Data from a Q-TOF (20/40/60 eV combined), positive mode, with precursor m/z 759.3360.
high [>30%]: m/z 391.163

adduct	[2M+Na]+
formula	C21H24N2O4
